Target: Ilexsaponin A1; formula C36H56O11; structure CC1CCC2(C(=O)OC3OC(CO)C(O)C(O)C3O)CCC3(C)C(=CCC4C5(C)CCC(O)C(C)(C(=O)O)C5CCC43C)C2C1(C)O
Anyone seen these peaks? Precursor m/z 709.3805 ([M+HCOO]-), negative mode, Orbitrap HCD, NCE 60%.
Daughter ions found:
{"mz": [501.3212,483.3120,439.3215,421.3083], "intensity": [100,92,90,80]}
